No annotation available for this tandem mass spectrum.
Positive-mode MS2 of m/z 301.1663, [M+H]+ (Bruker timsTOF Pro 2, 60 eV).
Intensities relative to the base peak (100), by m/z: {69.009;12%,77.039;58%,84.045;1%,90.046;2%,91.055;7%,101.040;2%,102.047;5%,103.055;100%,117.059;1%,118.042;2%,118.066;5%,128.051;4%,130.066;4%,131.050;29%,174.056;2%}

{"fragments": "131.050 C9H7O+, 130.066 C9H8N+, 118.066 C8H8N+, 103.055 C8H7+, 102.047 C8H6+, 91.055 C7H7+, 77.039 C6H5+, 69.009 C2HN2O+", "formula": "C16H20N4O2", "rdbe": "9", "smiles": "CCc1noc(-c2ccc(CCNC(=O)N3CCC3)cc2)n1"}
